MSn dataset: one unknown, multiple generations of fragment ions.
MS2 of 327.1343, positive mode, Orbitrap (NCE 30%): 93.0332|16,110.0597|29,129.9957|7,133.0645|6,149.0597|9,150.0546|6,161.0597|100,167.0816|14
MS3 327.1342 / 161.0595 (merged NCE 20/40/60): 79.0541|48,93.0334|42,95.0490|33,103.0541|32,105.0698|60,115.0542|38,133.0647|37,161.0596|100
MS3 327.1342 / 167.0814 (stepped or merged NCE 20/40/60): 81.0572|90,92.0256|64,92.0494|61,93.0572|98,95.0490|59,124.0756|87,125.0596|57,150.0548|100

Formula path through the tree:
C18H19N2O4+, minus C8H10N2O2 gives C10H9O2+
C18H19N2O4+, minus C10H8O2 gives C8H11N2O2+
ADDUCT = [M+H]+
FORMULA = C18H18N2O4
NAME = 1-(2,2-di(furan-2-yl)ethyl)-3-(3-methoxyphenyl)urea
SMILES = COc1cccc(NC(=O)NCC(c2ccco2)c2ccco2)c1
